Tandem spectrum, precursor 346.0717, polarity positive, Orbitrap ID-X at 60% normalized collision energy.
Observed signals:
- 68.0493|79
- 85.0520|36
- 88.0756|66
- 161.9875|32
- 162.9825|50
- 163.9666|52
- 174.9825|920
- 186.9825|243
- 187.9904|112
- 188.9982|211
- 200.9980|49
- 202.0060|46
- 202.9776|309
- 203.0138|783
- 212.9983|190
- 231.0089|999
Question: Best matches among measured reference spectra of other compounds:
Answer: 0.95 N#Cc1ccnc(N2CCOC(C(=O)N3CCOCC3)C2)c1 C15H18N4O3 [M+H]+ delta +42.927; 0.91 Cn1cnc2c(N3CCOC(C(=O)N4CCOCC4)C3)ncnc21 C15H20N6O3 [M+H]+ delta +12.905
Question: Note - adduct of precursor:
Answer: [M+H]+
Question: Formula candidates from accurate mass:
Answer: C14H17Cl2N3O3 (-0.8 ppm), C10H9F2N7O5 (+3.2 ppm), C10H17F6NOS2 (-3.3 ppm), C18H16FNOS2 (-3.8 ppm), C8H11F4N7O2S (+3.8 ppm); 48 CHNOPSFCl formulas within 5 ppm
Question: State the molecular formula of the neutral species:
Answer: C14H17Cl2N3O3
Question: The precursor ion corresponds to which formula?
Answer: C14H18Cl2N3O3+
Question: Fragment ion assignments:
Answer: 231.0089 C9H9Cl2N2O+, 203.0138 C8H9Cl2N2+, 202.9776 C7H5Cl2N2O+, 186.9825 C7H5Cl2N2+, 174.9825 C6H5Cl2N2+
Question: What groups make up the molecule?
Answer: amide; pyridine; morpholine; aryl chloride
Question: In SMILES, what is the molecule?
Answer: O=C(C1CN(c2ncc(Cl)cc2Cl)CCO1)N1CCOCC1
Question: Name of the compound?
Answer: 4-(3,5-dichloropyridin-2-yl)-2-(morpholine-4-carbonyl)morpholine
